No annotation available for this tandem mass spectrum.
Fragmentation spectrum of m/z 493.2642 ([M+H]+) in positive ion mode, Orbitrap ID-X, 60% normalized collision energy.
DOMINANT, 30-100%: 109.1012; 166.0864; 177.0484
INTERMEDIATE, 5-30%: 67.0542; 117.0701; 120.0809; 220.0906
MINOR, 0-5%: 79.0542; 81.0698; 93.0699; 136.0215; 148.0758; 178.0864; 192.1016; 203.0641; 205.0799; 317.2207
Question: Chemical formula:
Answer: C28H36N4O2S
Question: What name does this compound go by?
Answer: Lurasidone
Question: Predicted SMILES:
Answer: O=C1C2C3CCC(C3)C2C(=O)N1CC1CCCCC1CN1CCN(c2nsc3ccccc23)CC1
